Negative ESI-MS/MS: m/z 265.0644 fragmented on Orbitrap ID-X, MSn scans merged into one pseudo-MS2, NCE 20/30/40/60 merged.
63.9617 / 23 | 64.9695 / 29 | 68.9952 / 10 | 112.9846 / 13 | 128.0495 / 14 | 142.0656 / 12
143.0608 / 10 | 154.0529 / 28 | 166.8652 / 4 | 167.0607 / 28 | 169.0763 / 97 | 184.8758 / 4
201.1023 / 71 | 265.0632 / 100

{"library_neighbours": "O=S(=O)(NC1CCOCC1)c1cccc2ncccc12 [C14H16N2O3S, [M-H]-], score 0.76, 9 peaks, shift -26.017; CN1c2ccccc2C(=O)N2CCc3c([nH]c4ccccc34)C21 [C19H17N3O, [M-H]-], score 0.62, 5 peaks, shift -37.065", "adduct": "[M-H]-", "formula": "C12H14N2O3S", "fragments": "128.0495 C9H6N-, 64.9695 HO2S-, 63.9617 O2S-", "rdbe": "7", "smiles": "COCCNS(=O)(=O)c1cccc2cnccc12"}
